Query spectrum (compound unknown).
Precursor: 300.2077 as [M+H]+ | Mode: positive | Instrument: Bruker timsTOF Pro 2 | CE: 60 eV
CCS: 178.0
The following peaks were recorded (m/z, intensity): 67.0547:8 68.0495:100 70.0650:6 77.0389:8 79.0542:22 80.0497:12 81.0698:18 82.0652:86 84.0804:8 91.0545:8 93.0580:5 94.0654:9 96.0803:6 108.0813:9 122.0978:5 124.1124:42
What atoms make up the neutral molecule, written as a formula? C18H25N3O. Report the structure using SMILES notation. CC(=O)Nc1cccc(NC2CC3CCC(C2)N3C2CC2)c1.
